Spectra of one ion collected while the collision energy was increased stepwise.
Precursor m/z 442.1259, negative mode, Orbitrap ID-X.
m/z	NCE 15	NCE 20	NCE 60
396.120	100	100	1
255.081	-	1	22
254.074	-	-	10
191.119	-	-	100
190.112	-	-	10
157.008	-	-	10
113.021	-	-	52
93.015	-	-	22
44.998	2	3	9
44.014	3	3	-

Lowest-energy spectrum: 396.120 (C18H20F2N3O3S-) on top. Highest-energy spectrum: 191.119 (C11H15N2O-) on top.
{"adduct": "[M+HCOO]-", "fragments": "396.120 C18H20F2N3O3S-, 191.119 C11H15N2O-, 190.112 C11H14N2O-, 113.021 C6H3F2-, 93.015 C6H2F-", "formula": "C18H21F2N3O3S", "smiles": "CC(C)CN1CCn2cc(S(=O)(=O)NCc3ccc(F)cc3F)cc2C1=O"}
